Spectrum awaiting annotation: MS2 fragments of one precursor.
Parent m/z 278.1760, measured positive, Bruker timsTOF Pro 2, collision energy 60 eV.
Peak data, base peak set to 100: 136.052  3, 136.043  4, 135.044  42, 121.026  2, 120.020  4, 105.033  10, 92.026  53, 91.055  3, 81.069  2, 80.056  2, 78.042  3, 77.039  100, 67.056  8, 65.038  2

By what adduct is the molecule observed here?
[M+H]+
Elemental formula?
C16H23NO3
Predicted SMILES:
COc1ccccc1C(=O)NCC1(O)CCCCCC1
